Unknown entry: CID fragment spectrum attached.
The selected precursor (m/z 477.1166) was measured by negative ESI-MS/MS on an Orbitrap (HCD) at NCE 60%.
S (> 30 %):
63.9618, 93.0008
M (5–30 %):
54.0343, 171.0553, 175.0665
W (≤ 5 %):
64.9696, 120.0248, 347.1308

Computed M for [M+Cl]-: 477.1166 - 34.9694 = 442.1472
Taking C22H23FN4O3S from the 122 candidates at 5 ppm (-0.7 ppm error, RDBE 13).
Fragment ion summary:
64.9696 HO2S-, loss of C22H22ClFN4O
63.9618 O2S-, loss of C22H23ClFN4O
54.0343 C3H4N-, loss of C19H19ClFN3O3S
Verdict: CCS(=O)(=O)N1CCCc2cc(NC(=O)c3cc(-c4ccc(F)cc4)nn3C)ccc21 (formula C22H23FN4O3S).
